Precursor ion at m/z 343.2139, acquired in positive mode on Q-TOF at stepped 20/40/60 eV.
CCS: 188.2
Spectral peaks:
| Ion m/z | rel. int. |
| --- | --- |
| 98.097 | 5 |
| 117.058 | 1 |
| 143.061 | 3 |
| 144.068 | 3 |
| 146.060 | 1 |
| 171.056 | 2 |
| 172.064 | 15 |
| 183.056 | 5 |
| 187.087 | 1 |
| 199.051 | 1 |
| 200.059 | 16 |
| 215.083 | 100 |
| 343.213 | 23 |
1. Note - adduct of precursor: [M+H]+
2. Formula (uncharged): C19H26N4O2
3. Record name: 1-(2-methoxyphenyl)-N,5-dimethyl-N-(1-methylpiperidin-4-yl)-1H-pyrazole-4-carboxamide
4. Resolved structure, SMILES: COc1ccccc1-n1ncc(C(=O)N(C)C2CCN(C)CC2)c1C
